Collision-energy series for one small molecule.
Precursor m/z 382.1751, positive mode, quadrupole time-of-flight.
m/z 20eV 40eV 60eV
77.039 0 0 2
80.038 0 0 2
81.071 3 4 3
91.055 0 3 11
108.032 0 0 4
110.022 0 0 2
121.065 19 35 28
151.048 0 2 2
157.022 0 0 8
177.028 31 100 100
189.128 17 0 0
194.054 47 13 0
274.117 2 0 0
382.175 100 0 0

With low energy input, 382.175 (C19H23F3N3O2+) is the prominent product ion; with high energy input, 177.028 (C6H4F3N2O+) is.
Adduct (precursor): [M+H]+
What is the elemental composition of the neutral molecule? C19H22F3N3O2
State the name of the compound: N-{[1-(3-methoxyphenyl)cyclopentyl]methyl}-1-(2,2,2-trifluoroethyl)-1H-pyrazole-4-carboxamide
Compound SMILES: COc1cccc(C2(CNC(=O)c3cnn(CC(F)(F)F)c3)CCCC2)c1
